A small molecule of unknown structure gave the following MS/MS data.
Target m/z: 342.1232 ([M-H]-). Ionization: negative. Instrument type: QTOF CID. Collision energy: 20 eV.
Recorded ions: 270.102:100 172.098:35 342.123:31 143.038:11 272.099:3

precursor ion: C15H21ClN3O4-
formula: C15H22ClN3O4
groups: carboxylic acid; amide; pyrazole; aryl chloride
smiles: Cc1nn(CC(=O)N(CCC(=O)O)CC2CCCO2)c(C)c1Cl
